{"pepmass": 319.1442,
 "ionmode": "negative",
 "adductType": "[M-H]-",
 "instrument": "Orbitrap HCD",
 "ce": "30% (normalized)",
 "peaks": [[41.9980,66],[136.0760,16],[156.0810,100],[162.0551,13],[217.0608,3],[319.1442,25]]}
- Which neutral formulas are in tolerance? C9H22F2N4O6 (+2.3 ppm), C20H20N2O2 (-3.1 ppm), C13H25F4O2P (-4.2 ppm), C13H25N2O5P (+4.3 ppm); 17 CHNOPSFCl formulas within 5 ppm
- Formula: C20H20N2O2
- Predicted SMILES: O=C(NCCc1ccc(O)cc1)C(c1ccccc1)n1cccc1
